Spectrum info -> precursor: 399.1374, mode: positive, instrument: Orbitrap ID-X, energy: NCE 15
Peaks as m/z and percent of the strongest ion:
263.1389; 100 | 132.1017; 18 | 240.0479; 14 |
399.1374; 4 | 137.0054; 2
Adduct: [M+H]+
Formula: C21H22N2O4S
Fragments: 240.0479 C14H10NOS+; 132.1017 C6H14NO2+
Groups: amide; alcohol; benzene ring; pyrrolidine
Smiles: O=C(C(c1ccccc1)n1sc2ccccc2c1=O)N1CC(CO)C(CO)C1
